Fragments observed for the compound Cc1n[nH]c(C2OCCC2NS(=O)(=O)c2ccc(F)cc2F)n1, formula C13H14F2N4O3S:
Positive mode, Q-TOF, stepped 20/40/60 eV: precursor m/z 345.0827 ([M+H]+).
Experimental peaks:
Abundant [30-100%]: 345.084, 124.087, 149.083
Less abundant [5-30%]: 97.064, 150.090, 138.090, 152.082, 137.083
